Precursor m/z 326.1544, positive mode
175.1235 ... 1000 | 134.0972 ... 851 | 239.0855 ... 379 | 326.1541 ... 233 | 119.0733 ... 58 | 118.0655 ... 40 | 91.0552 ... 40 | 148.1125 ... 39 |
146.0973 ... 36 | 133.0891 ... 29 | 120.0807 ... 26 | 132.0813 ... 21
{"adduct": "[M+H]+", "formula": "C15H23N3O3S", "groups": "aniline nitrogen; sulfonamide; benzene ring; piperazine; morpholine", "smiles": "Cc1cccc(N2CCN(S(=O)(=O)N3CCOCC3)CC2)c1", "instrument": "Bruker timsTOF Pro 2", "collision_energy": "20/40/60 eV combined", "ccs": "173.9"}
